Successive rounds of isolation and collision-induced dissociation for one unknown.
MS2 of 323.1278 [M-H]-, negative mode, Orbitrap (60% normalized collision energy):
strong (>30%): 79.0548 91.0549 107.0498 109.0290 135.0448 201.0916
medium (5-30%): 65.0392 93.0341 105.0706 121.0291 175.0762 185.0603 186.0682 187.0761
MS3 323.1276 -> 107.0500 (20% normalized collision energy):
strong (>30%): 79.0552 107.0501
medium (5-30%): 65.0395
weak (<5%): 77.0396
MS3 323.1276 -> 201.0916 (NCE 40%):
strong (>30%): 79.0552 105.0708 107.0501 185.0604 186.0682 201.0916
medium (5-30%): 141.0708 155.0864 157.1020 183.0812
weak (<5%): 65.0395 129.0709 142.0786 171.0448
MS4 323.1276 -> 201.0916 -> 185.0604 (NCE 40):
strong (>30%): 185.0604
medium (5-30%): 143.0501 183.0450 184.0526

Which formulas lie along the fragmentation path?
C20H19O4- -(C13H12O3)-> C7H7O-
C20H19O4- -(C7H6O2)-> C13H13O2- -(CH4)-> C12H9O2-
1. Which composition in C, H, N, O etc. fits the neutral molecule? C20H20O4
2. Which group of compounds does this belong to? Isoflavonoids / Pyranoisoflavonoids
3. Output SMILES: CC1(C)C=Cc2c(ccc3c2OCC(c2ccc(O)cc2O)C3)O1
4. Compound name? Glabridin
